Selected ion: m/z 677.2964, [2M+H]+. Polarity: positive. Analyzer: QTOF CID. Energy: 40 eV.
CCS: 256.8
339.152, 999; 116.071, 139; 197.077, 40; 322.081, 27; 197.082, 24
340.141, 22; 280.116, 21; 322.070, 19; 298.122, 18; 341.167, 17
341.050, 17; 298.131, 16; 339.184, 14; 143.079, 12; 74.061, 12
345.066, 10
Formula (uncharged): C17H20F2N2O3
What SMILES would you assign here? CC(=O)N1CC(NC(=O)C2(c3ccc(F)cc3F)CCOCC2)C1
Name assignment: N-(1-acetylazetidin-3-yl)-4-(2,4-difluorophenyl)oxane-4-carboxamide
